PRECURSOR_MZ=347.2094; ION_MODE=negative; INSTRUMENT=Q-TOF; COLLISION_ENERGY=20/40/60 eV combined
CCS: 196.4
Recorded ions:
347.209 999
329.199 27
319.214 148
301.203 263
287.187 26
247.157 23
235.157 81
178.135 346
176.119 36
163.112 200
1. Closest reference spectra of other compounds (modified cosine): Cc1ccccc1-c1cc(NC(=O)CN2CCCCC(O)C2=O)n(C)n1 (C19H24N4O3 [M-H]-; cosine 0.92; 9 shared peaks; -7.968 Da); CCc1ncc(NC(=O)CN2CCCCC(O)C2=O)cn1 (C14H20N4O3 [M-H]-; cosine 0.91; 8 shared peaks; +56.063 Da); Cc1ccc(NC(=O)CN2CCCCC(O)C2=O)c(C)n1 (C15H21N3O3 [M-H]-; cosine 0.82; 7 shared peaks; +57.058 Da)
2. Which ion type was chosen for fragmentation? [M-H]-
3. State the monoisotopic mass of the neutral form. 348.2161
4. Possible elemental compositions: C18H28N4O3 (+1.5 ppm), C15H29FN4O4 (-1.7 ppm), C18H36O2S2 (+2.9 ppm), C17H32O7 (+5.4 ppm), C11H25FN10O2 (+6.0 ppm); 21 CHNOPSFCl formulas within 10 ppm
5. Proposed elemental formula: C18H28N4O3
6. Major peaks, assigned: 319.214 C17H27N4O2-; 301.203 C17H25N4O-; 178.135 C10H16N3-
7. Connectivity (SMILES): Cn1nc(C2CCCCC2)cc1NC(=O)CN1CCCCC(O)C1=O
